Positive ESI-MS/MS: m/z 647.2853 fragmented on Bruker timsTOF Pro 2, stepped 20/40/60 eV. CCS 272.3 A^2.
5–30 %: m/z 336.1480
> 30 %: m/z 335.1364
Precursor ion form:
[2M+Na]+
Top-ranked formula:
C18H20N2O3
